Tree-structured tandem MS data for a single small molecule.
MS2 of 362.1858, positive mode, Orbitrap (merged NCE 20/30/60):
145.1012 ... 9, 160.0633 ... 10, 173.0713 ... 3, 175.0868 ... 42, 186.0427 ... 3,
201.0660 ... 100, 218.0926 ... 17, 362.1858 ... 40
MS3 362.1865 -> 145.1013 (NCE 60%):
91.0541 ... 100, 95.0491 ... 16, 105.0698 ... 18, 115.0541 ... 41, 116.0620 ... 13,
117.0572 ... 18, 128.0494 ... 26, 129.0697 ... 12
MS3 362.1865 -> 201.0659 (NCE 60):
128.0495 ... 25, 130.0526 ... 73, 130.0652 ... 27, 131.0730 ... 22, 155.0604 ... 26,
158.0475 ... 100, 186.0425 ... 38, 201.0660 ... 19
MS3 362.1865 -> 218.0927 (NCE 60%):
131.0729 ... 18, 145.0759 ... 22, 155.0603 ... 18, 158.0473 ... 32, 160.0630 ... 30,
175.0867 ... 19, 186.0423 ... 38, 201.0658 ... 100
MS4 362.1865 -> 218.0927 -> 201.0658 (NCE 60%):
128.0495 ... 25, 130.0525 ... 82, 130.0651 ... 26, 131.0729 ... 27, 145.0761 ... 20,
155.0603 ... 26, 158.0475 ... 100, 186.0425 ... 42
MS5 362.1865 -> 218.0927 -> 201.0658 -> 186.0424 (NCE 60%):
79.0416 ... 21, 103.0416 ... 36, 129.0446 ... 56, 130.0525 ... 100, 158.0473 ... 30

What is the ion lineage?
C22H24N3O2+ -(C11H11N3O2)-> C11H13+
C22H24N3O2+ -(C11H15N)-> C11H9N2O2+
C22H24N3O2+ -(C11H12)-> C11H12N3O2+ -(H3N)-> C11H9N2O2+ -(CH3)-> C10H6N2O2+
{"adduct": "[M+H]+", "formula": "C22H23N3O2", "smiles": "Cn1c(=O)ccc2ccc(NC(=O)NC3(C)CCCc4ccccc43)cc21"}
